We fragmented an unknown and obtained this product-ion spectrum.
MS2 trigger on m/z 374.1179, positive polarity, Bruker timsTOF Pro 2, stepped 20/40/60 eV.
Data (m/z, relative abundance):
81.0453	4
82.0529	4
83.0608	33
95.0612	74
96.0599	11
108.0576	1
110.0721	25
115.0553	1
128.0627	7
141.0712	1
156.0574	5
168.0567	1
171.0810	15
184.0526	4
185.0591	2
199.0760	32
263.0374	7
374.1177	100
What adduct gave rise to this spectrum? [M+H]+. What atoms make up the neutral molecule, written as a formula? C18H19N3O4S. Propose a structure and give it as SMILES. COc1ccc(Oc2ccc(S(=O)(=O)NCc3ccnn3C)cc2)cc1.
